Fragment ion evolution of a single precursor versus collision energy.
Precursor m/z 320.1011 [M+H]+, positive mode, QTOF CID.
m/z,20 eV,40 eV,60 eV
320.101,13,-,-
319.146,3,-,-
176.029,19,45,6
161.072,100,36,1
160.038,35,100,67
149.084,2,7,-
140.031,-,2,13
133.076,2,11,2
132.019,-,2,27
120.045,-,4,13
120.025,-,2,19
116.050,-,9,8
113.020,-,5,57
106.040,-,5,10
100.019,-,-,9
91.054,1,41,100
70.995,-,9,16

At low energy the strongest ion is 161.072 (C9H9N2O+), but at high energy 91.054 (C7H7+) outgrows it.
{"fragments": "161.072 C9H9N2O+; 160.038 C7H5F3N+; 140.031 C7H4F2N+; 133.076 C8H9N2+; 120.025 C7H3FN+; 113.020 C6H3F2+; 91.054 C7H7+", "formula": "C16H12F3N3O", "smiles": "Fc1cc(F)c(NCc2nnc(Cc3ccccc3)o2)cc1F"}
